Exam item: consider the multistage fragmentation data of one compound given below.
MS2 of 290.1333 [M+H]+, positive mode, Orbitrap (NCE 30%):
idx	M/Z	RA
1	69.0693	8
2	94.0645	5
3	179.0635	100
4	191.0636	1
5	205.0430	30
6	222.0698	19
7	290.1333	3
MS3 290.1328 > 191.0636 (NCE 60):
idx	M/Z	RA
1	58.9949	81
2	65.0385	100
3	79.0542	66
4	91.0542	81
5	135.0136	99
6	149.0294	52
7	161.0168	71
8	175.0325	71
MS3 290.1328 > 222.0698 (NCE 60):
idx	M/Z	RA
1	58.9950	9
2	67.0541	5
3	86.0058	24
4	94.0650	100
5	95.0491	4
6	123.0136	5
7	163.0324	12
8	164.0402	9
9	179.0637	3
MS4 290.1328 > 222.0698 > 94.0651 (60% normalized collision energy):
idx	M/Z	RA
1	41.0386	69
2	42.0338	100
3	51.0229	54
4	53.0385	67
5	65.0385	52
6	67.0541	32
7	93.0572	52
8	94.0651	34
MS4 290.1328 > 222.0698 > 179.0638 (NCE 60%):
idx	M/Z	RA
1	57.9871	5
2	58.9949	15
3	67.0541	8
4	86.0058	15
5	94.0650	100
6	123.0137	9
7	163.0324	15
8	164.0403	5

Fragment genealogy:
C15H20N3OS+ -(C5H8)-> C10H12N3OS+ -(C4H4N2OS)-> C6H8N+
C15H20N3OS+ -(C5H8)-> C10H12N3OS+ -(CHNO)-> C9H11N2S+
Composition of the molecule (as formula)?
C15H19N3OS
SMILES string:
Cc1cc(C(=O)NC2(C)CCC2)c(C)n1-c1nccs1
